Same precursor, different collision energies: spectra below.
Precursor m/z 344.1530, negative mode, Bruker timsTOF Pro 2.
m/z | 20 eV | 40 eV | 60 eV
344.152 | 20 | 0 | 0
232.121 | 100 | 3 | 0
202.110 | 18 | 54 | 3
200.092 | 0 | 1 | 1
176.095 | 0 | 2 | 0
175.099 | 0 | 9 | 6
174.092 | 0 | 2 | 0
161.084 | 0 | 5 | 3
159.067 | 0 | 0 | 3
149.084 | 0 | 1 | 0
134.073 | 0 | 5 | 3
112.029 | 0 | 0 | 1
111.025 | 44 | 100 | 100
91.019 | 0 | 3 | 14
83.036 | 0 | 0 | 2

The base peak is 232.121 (C11H14N5O-) when the collision energy is low and 111.025 (C6H4FO-) when it is high.
Precursor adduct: [M-H]-
Formula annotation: C17H20FN5O2
Connectivity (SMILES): O(CC(O)CNc1cc(C(C)C)nc2ncnn12)c1cccc(F)c1
